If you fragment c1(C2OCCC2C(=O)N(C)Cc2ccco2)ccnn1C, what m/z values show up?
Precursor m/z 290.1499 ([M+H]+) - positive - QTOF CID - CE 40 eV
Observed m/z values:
81.0343 ... 100 C5H5O+, 83.0611 ... 7 C4H7N2+, 94.0658 ... 4 C6H8N+, 95.0610 ... 8 C5H7N2+, 110.0603 ... 12 C6H8NO+, 111.0560 ... 3 C5H7N2O+, 123.0555 ... 3 C6H7N2O+, 124.0640 ... 3 C6H8N2O+, 135.0923 ... 2 C8H11N2+, 138.0559 ... 5 C7H8NO2+, 151.0506 ... 8 C7H7N2O2+, 151.0874 ... 30 C8H11N2O+, 153.1029 ... 3 C8H13N2O+, 161.0713 ... 3 C9H9N2O+, 179.0822 ... 2 C9H11N2O2+, 290.1500 ... 3 C15H20N3O3+.
